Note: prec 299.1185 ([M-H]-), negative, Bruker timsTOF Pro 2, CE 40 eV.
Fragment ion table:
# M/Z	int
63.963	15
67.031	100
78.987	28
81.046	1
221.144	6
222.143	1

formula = C12H20N4O3S
groups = amide; sulfonamide; pyrrolidine; pyrazole
smiles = CC(Cn1cccn1)NC(=O)C1CCCN1S(C)(=O)=O
